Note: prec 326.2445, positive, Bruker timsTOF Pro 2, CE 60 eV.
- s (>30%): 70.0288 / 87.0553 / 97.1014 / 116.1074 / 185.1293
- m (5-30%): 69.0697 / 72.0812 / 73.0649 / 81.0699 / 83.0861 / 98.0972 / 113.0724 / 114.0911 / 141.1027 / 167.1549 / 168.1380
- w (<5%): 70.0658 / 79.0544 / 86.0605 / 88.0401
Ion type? [M+H]+. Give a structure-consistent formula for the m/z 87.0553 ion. C3H7N2O+. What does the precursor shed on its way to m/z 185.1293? C8H15NO. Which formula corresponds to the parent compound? C17H31N3O3. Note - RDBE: 4. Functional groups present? amide, urea, morpholine. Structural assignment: CC1(C)CN(C(=O)NCCNC(=O)CC2CCCCC2)CCO1.
